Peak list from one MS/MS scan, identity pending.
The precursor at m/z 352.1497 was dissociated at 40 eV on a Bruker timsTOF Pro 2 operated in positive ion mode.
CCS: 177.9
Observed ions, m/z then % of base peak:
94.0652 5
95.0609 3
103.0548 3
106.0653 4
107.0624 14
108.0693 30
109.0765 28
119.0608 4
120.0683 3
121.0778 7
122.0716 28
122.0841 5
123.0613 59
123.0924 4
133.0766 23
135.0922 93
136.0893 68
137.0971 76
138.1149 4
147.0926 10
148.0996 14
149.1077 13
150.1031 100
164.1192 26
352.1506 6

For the [M+H]+ case the neutral comes to 352.1497 - 1.0073 = 351.1424 Da.
Mass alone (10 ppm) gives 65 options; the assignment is C17H22FN3O2S, error +2.1 ppm, RDBE 8.
Candidate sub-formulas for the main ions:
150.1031 C8H12N3+, loss of C9H11FO2S
135.0922 C8H11N2+, loss of C9H12FNO2S
123.0613 C8H8F+, loss of C9H15N3O2S
122.0716 C6H8N3+, loss of C11H15FO2S
109.0765 C6H9N2+, loss of C11H14FNO2S
Matched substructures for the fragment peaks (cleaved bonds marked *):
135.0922 *C1CCCc2c1cnn2C
123.0613 *Cc1ccc(C)c(F)c1
109.0765 *CCc1c(*)cnn1C
Candidate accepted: Cc1ccc(CS(=O)(=O)N(C)C2CCCc3c2cnn3C)cc1F, C17H22FN3O2S.
